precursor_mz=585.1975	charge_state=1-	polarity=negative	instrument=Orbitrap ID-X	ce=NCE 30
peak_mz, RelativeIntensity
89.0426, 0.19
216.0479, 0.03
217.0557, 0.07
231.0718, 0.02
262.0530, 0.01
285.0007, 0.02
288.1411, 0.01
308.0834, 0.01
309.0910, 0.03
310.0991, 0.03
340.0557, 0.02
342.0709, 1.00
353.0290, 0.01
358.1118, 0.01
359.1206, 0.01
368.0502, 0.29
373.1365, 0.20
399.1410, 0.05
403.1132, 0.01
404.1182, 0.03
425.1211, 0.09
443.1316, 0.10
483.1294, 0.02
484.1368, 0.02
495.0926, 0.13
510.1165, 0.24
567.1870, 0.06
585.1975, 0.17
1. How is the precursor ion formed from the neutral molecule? [M-H]-
2. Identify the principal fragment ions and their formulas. 495.0926 C29H20ClN2O2S-; 342.0709 C19H17ClNOS-; 89.0426 C4H9S-
3. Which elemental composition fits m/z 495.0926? C29H20ClN2O2S-
4. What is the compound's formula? C34H35ClN2O3S
5. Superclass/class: Organoheterocyclic compounds > Quinolines and derivatives
6. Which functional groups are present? carboxylic acid, thioether, benzene ring, pyridine, indole, aryl chloride
7. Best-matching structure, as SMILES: CC(C)(C)Sc1c(CC(C)(C)C(=O)O)n(Cc2ccc(Cl)cc2)c2ccc(OCc3ccc4ccccc4n3)cc12
8. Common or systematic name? Quiflapon
